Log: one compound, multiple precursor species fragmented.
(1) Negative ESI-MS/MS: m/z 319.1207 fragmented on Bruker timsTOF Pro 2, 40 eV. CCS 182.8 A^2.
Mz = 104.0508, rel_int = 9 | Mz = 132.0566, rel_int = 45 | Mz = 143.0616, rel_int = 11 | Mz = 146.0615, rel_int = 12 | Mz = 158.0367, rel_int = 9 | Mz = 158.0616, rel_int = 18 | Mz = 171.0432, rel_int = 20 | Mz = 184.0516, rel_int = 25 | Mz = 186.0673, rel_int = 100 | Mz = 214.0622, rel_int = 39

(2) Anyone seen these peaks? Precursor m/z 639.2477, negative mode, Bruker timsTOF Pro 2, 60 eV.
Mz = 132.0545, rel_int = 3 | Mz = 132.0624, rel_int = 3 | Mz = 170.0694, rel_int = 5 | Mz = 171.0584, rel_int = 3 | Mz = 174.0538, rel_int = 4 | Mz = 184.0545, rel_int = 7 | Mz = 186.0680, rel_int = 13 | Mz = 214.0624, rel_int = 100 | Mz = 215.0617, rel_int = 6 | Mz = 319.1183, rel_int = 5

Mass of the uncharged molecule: 320.1280 from 319.1207 as [M-H]-; 320.1275 from 639.2477 as [2M-H]-.
Formula	C18H16N4O2
Fragments	from the [M-H]- precursor, 214.0622 C11H8N3O2-, 186.0673 C10H8N3O-, 184.0516 C10H6N3O-, 158.0616 C10H8NO-, 132.0566 C7H6N3-
Smiles	O=C(Nc1ccc2c[nH]nc2c1)C1CC(=O)N(c2ccccc2)C1
